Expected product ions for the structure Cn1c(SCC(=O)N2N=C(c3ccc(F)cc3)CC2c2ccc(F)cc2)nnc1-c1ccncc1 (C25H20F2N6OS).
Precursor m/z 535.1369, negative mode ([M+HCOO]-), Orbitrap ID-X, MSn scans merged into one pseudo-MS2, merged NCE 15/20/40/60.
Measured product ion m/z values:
>30%: [231.0340]
5-30%: [177.0241 / 203.0397 / 57.9756 / 489.1311 / 135.0367 / 191.0397 / 44.9979]
